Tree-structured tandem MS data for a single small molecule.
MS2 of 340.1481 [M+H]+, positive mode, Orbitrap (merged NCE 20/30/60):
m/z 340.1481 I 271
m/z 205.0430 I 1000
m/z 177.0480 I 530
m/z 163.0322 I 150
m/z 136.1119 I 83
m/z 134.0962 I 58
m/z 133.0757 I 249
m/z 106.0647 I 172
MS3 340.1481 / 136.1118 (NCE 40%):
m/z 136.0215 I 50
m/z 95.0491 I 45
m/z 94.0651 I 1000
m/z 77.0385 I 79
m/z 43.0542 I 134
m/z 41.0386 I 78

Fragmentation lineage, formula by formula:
C19H22N3OS+, minus C10H8N2OS gives C9H14N+
Question: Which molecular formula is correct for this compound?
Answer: C19H21N3OS
Question: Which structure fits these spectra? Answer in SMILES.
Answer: Cc1cccc2[nH]c(SCC(=O)N(c3ccccc3)C(C)C)nc12
